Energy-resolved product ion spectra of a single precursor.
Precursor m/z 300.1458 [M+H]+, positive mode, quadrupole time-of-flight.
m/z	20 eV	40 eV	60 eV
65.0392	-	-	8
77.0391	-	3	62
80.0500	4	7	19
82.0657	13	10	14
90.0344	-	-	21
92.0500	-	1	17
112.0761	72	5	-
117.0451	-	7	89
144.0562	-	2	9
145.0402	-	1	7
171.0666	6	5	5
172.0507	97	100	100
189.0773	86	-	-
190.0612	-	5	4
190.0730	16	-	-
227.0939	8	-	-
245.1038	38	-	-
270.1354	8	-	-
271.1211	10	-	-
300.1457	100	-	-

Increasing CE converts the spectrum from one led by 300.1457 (C15H18N5O2+) to one led by 172.0507 (C9H6N3O+).
1. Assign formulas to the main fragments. 190.0730 C8H8N5O+, 189.0773 C9H9N4O+, 172.0507 C9H6N3O+, 117.0451 C7H5N2+, 112.0761 C6H10NO+, 92.0500 C6H6N+, 82.0657 C5H8N+, 80.0500 C5H6N+
2. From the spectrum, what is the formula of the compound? C15H17N5O2
3. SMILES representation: O=C(c1ncn(-c2ccccc2)n1)N1CC(NC2COC2)C1
